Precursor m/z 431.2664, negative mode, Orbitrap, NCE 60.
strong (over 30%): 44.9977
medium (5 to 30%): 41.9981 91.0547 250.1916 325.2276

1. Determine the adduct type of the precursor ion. [M+HCOO]-
2. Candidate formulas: C22H34N4O2 (+0.1 ppm), C22H42OS2 (+1.3 ppm), C19H38ClF3N2 (+1.6 ppm), C15H34N10S (-1.7 ppm), C12H35FN10OS (-4.7 ppm); 16 CHNOPSFCl formulas within 5 ppm
3. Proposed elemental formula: C22H34N4O2
4. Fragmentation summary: 325.2276 C21H29N2O-, 250.1916 C14H24N3O-, 41.9981 CNO-
5. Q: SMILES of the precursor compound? C(Cc1ccccc1)(NC(N)=O)C(=O)NC1CCC(N2CCC(C)CC2)CC1
